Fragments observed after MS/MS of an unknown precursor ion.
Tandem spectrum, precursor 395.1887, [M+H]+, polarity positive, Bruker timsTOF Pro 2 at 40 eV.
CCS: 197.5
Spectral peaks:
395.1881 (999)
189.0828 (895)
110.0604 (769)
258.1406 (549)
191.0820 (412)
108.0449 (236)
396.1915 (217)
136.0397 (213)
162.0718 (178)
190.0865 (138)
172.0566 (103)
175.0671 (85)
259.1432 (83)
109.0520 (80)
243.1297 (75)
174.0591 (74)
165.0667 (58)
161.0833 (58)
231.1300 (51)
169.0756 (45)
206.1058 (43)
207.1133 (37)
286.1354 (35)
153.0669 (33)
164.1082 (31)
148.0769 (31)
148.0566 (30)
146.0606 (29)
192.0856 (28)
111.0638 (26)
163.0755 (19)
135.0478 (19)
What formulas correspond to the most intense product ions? 258.1406 C15H17FN3+; 191.0820 C10H11N2O2+; 189.0828 C11H10FN2+; 110.0604 C6H8NO+; 108.0449 C6H6NO+. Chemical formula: C22H23FN4O2. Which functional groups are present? amide; benzene ring; pyridine; pyrazole; aryl fluoride. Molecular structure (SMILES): Cn1c(C(=O)N2Cc3cnn(-c4ccc(F)cc4)c3CC(C)(C)C2)cccc1=O.
